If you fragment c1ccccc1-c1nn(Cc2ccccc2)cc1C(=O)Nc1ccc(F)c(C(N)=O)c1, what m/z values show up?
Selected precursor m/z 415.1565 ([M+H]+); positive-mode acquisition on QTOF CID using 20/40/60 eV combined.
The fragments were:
91.055 100
171.056 36
235.124 15 C16H15N2+
261.103 5
308.084 5 C17H11FN3O2+
398.131 17 C24H17FN3O2+
415.157 57 C24H20FN4O2+
Ion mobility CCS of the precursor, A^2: 192.3
